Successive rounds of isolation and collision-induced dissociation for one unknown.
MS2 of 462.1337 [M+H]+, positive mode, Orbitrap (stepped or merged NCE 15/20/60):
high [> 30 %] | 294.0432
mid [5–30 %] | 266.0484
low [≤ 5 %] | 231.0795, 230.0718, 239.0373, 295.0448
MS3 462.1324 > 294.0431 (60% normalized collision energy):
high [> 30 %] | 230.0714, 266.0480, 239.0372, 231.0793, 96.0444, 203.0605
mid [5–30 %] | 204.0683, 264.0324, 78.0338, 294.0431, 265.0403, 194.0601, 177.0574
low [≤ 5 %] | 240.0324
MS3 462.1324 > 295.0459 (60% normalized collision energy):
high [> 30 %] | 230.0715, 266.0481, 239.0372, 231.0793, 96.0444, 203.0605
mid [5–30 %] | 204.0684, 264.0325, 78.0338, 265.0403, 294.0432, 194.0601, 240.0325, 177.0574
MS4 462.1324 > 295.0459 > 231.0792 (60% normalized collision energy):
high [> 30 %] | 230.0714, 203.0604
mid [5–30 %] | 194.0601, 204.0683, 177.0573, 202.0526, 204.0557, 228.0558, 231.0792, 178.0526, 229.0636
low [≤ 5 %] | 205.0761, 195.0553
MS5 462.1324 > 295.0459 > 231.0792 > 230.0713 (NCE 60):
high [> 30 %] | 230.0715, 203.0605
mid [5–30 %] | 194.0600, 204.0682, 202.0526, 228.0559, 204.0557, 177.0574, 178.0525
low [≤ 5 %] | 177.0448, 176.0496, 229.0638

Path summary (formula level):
C24H21ClN5O3+ -(C8H12N2O2)-> C16H9ClN3O+
Q: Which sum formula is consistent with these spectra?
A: C24H20ClN5O3
Q: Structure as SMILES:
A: COc1ccc(CNC(=O)c2cc(-c3cncc(Cl)c3)cnc2-c2ccccn2)nc1OC
